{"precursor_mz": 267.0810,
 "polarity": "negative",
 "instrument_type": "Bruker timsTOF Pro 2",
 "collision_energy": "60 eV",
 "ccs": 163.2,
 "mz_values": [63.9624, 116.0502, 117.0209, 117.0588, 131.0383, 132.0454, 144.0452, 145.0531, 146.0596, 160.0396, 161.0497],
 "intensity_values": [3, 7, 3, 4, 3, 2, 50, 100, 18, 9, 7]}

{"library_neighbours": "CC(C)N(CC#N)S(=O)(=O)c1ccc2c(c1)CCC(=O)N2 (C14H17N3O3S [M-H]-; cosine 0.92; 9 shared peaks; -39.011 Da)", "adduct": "[M-H]-", "neutral_mass": "268.0882", "formula": "C12H16N2O3S", "precursor_ion": "C12H15N2O3S-", "fragments": "145.0531 C9H7NO-; 144.0452 C9H6NO-; 116.0502 C8H6N-", "smiles": "O=S(=O)(NCCC)c1ccc2c(c1)CCC(=O)N2", "name": "2-oxo-N-propyl-1,2,3,4-tetrahydroquinoline-6-sulfonamide"}
